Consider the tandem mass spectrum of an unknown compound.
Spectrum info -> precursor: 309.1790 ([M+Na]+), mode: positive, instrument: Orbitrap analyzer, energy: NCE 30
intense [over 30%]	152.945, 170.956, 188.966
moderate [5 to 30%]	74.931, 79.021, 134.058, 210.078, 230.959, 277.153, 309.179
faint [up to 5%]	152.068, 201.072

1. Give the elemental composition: C14H26N2O4
2. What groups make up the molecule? carboxylic acid; methoxy; urea; pyrrolidine
3. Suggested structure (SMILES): CCC(CC)(CNC(=O)N1CCC(C)(C(=O)O)C1)OC
